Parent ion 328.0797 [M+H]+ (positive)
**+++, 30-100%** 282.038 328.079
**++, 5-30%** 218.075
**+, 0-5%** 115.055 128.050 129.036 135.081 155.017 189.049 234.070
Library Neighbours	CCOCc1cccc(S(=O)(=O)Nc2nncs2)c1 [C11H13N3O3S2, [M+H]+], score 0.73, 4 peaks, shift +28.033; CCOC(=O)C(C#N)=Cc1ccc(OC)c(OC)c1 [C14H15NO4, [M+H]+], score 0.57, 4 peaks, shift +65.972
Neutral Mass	327.0711
Candidate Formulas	C13H17N3O3S2 (+3.9 ppm), C15H18ClNO3S (+8.7 ppm), C18H9N5O2 (-9.8 ppm); 75 CHNOPSFCl formulas within 10 ppm
Formula	C13H17N3O3S2
Precursor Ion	C13H18N3O3S2+
Fragments	282.038 C11H12N3O2S2+
Smiles	CCOCc1cccc(S(=O)(=O)N(C)c2nnc(C)s2)c1
Name	3-(ethoxymethyl)-N-methyl-N-(5-methyl-1,3,4-thiadiazol-2-yl)benzene-1-sulfonamide
Instrument	Bruker timsTOF Pro 2
Collision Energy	20 eV
